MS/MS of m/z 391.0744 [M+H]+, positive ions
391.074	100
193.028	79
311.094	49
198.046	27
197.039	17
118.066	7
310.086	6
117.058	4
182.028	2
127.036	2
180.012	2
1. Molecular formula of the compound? C16H14F4N2O3S
2. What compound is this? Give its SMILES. NS(=O)(=O)c1ccc2c(c1)N(Cc1c(F)cccc1OC(F)(F)F)CC2
3. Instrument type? Bruker timsTOF Pro 2
4. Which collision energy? 20 eV
5. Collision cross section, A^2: 177.3
